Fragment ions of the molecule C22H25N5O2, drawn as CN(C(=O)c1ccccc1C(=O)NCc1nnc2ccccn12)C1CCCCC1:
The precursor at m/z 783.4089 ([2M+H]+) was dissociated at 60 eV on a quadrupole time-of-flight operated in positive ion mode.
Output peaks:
strong (>30%): 132.0560 162.0557 279.0882
medium (5-30%): 114.1278 244.1335
weak (<5%): 160.0390
Collision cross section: 269.9
